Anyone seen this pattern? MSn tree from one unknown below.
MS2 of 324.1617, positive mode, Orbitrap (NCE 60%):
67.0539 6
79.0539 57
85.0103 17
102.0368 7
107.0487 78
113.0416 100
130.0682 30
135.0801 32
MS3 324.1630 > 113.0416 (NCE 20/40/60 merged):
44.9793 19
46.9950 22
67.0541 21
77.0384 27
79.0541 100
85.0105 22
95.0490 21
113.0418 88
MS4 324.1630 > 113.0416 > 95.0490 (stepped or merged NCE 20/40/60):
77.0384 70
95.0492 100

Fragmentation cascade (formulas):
C17H26NO3S+ -(C11H17NO3)-> C6H9S+
Adduct	[M+H]+
Formula	C17H25NO3S
Smiles	C(NC(=O)Cc1ccc(OCC)cc1)C1(OC)CCSCC1
